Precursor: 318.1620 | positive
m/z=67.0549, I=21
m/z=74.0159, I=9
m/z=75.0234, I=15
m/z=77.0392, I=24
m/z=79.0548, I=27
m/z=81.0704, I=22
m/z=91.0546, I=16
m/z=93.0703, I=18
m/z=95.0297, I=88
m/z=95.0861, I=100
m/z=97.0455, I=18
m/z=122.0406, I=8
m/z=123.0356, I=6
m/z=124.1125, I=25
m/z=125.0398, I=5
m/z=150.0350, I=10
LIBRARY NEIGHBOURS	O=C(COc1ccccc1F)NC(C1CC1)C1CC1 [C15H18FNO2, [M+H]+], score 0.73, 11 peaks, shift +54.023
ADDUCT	[M+H]+
CANDIDATE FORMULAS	C10H20FN9S (+0.3 ppm), C17H20FN3O2 (+2.4 ppm), C20H19N3O (+6.0 ppm), C10H25F2N5S2 (+8.8 ppm); 31 CHNOPSFCl formulas within 10 ppm
FORMULA	C17H20FN3O2
GROUPS	secondary amine; benzene ring; pyrrolidine; aryl fluoride
NAME	(3aS,7aR)-3a-{3-[(3-fluorophenoxy)methyl]-1,2,4-oxadiazol-5-yl}-octahydro-1H-isoindole
SMILES	Fc1cccc(OCc2noc(C34CCCCC3CNC4)n2)c1
INSTRUMENT	Bruker timsTOF Pro 2
COLLISION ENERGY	60 eV
CCS	170.4
